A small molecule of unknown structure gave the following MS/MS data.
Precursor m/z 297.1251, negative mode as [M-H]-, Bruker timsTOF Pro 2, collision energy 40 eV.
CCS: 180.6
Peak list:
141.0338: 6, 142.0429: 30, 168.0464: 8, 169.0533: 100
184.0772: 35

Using [M-H]-, the arithmetic 297.1251 + 1.0073 gives 298.1324 Da for M.
Only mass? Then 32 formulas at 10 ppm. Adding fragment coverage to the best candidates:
C17H18N2O3 +2.1 ppm, 100%
C11H19N6O2P +5.6 ppm, 95%
C8H23N6O2PS -5.7 ppm, 100%
C15H15FN6 -6.2 ppm, 95%
C10H15FN8O2 +7.3 ppm, 100%
Tie-break: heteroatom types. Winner C17H18N2O3 (+2.1 ppm, RDBE 10); runner-up C10H15FN8O2 needs more element kinds.
Here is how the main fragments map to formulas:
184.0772 C12H10NO-, loss of C5H7NO2
169.0533 C11H7NO-, loss of C6H10NO2
168.0464 C11H6NO-, loss of C6H11NO2
The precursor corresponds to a C17H18N2O3 species with structure COc1ccc(-c2cncc(C(=O)NC3CCOC3)c2)cc1.
